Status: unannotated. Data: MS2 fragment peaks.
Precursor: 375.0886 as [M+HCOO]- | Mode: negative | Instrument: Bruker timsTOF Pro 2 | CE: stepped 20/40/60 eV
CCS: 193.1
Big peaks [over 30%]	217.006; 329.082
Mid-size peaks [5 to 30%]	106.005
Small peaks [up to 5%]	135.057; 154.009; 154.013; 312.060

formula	C16H15ClN4O2
smiles	N#Cc1nc(-c2ccc(Cl)cc2)oc1N1CCC(C(N)=O)CC1
